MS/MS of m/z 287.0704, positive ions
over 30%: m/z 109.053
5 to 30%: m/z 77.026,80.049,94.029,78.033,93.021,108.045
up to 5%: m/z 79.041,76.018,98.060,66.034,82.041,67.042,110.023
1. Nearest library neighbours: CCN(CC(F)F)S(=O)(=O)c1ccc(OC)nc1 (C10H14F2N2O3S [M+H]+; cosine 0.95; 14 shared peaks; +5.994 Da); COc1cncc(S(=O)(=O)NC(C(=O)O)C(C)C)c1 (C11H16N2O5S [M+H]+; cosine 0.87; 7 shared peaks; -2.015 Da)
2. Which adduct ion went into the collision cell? [M+H]+
3. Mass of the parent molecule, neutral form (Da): 286.0623
4. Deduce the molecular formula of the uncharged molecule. C11H14N2O5S
5. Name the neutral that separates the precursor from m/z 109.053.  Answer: C5H8NO4S
6. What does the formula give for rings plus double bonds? 6
7. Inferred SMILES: c1cc(S(=O)(=O)N(CC=C)CC(=O)O)cnc1OC
8. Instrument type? Bruker timsTOF Pro 2
9. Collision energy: 60 eV
10. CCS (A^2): 158.9
